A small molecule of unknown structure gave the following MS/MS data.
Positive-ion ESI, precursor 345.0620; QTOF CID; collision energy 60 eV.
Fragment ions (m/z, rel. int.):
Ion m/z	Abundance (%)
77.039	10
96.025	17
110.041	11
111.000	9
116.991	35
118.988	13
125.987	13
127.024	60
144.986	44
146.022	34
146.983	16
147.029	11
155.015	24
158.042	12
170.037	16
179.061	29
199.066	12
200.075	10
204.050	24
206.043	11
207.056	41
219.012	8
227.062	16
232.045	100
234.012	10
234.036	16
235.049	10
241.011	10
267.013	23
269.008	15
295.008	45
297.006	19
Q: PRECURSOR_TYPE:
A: [M+H]+
Q: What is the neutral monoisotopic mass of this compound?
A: 344.0539
Q: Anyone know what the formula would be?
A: C15H12ClF3N2O2
Q: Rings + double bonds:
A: 9
Q: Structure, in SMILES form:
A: C(=O)(c1cccnc1C(F)(F)F)N(C)c1ccc(OC)c(Cl)c1
